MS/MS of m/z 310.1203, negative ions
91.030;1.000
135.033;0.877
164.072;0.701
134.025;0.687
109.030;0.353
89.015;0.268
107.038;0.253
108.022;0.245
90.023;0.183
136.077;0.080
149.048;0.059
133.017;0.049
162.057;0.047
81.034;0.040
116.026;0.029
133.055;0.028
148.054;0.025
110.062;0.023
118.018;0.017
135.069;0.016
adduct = [M-H]-
formula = C17H17N3O3
precursor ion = C17H16N3O3-
fragments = 164.072 C9H10NO2-, 162.057 C9H8NO2-, 136.077 C8H10NO-, 109.030 C6H5O2-, 91.030 C5H3N2-, 90.023 C5H2N2-, 89.015 C5HN2-, 81.034 C5H5O-
smiles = c1(C(=O)NC(CC)c2ccc3c(c2)OCCO3)ccc(C#N)[nH]1
instrument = Bruker timsTOF Pro 2
collision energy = 60 eV
ccs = 183.8
